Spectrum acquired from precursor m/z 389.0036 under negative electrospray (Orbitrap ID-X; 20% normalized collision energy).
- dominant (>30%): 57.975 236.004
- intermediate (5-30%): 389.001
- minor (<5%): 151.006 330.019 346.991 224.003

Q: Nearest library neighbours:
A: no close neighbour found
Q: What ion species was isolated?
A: [M-H]-
Q: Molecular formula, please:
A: C17H12Cl2N4OS
Q: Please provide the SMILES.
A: O=C1CN2NC(=S)N(c3ccc(Cl)cc3)C2=CN1c1ccc(Cl)cc1
